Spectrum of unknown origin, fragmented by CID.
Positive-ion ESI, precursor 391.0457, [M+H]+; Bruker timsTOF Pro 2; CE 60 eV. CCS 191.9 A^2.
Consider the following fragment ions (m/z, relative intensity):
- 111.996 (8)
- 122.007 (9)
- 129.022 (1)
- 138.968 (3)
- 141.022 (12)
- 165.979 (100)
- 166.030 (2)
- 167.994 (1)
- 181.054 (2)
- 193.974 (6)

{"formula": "C17H15ClN4OS2", "smiles": "s1ccc(-c2ncc(C(=O)NC3CCN(c4ncccc4Cl)C3)s2)c1"}
